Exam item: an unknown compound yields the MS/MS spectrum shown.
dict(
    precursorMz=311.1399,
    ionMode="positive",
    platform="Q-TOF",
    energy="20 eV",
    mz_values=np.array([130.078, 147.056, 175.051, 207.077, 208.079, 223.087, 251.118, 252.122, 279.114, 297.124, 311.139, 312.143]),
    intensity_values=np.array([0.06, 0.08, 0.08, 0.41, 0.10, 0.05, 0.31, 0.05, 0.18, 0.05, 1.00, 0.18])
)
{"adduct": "[M+H]+", "formula": "C18H18N2O3", "groups": "ester; amide; methoxy; benzene ring; pyridine", "smiles": "c1ccc(C2CCC2NC(=O)c2ccc(C(=O)OC)nc2)cc1"}
